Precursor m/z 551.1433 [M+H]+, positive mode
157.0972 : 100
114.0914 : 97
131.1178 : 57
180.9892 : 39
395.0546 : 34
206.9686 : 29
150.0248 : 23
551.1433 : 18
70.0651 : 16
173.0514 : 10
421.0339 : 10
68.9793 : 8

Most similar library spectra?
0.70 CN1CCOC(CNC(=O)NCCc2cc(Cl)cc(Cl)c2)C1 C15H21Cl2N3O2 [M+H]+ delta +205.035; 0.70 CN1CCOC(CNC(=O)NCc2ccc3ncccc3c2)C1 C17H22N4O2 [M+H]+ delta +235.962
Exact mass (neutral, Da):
550.1369
Candidate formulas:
C27H21ClF6N4 (+0.2 ppm), C31H25ClF2O5 (+0.3 ppm), C25H23FN8O2S2 (-1.7 ppm), C31H22N2O8 (-2.9 ppm); 357 CHNOPSFCl formulas within 5 ppm
Which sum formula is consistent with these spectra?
C25H23FN8O2S2
What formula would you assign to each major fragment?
421.0339 C19H10FN6OS2+, 395.0546 C18H12FN6S2+, 206.9686 C8H3N2OS2+, 180.9892 C7H5N2S2+, 157.0972 C7H13N2O2+, 131.1178 C6H15N2O+, 114.0914 C6H12NO+, 70.0651 C4H8N+
Candidate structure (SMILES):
O=C(NCCN1CCOCC1)Nc1nc2ccc(Sc3nnc4ccc(-c5ccc(F)cc5)nn34)cc2s1
Which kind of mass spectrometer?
Orbitrap ID-X
Collision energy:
merged NCE 15/20/60
